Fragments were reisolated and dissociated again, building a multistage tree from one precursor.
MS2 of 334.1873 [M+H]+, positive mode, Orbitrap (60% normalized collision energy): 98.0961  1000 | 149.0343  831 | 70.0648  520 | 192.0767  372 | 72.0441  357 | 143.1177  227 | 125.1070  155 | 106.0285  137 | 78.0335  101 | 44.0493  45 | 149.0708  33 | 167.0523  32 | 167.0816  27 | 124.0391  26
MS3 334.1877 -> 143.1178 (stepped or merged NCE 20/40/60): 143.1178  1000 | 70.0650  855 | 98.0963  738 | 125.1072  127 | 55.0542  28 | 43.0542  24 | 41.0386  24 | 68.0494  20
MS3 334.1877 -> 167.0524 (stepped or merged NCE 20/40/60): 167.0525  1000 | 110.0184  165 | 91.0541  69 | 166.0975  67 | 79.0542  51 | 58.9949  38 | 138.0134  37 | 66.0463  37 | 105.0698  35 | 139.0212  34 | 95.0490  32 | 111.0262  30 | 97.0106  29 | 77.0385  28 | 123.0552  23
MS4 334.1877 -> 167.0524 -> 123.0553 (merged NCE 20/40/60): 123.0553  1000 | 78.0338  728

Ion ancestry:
C16H24N5O3+ -(C9H9N3O2)-> C7H15N2O+
Question: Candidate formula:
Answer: C16H23N5O3
Question: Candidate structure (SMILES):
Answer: C(C)N1CCCC(NC(=O)Nc2ccc(C(=O)N(C)C)cn2)C1=O
